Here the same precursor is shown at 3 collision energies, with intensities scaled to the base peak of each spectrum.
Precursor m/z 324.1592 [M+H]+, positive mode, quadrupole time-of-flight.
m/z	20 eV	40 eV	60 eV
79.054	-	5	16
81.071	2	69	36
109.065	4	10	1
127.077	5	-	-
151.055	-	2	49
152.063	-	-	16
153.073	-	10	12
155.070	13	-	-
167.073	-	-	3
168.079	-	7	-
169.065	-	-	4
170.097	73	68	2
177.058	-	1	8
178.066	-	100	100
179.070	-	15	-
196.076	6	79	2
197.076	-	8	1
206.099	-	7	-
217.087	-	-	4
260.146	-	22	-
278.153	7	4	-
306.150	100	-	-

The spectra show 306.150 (C20H20NO2+) as the strongest signal at low energy, with 178.066 (C13H8N+) taking its place at high energy.
FORMULA: C20H21NO3
SMILES: C(=O)(Nc1ccccc1-c1ccccc1)C1CCCCC1C(=O)O
